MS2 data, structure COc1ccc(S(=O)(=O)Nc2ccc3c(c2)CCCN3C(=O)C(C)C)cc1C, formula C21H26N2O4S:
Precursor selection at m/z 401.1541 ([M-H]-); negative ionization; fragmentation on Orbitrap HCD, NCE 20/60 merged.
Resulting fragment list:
110.0605,7 / 185.0269,9 / 224.1071,9 / 251.1179,51 / 279.1130,6 / 321.1600,5 / 322.1677,12 / 401.1538,100
